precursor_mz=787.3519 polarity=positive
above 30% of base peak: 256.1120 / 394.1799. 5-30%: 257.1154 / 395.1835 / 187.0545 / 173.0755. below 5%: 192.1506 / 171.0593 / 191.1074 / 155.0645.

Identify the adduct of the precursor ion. [2M+H]+
Monoisotopic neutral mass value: 393.1722
Based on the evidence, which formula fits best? C19H27N3O4S
Groups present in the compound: methoxy, sulfonamide, benzene ring, pyrrolidine, imidazole
Compound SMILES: COc1ccc(C2CCCN2S(=O)(=O)c2cn(CC(C)C)cn2)c(OC)c1
Instrument: Bruker timsTOF Pro 2
Energy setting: 20/40/60 eV combined
CCS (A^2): 265.6
